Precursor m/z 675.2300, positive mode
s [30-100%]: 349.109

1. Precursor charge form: [2M+Na]+
2. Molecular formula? C17H18N4OS
3. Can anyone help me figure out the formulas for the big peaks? 349.109 C17H18N4NaOS+
4. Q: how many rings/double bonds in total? 11
5. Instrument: Bruker timsTOF Pro 2
6. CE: 20 eV
7. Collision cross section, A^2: 233.8
